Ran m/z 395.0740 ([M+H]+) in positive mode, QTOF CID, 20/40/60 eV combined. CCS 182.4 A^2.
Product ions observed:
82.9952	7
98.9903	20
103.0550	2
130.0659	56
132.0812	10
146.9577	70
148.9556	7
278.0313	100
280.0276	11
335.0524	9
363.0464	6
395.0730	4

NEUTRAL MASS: 394.0657
PRECURSOR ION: C17H19N2O5S2+
FORMULA: C17H18N2O5S2
GROUPS: ester, amide, methoxy, sulfonamide, benzene ring, thiophene
SMILES: O(C)C(=O)CNC(=O)C1Cc2ccccc2CN1S(=O)(=O)c1cccs1
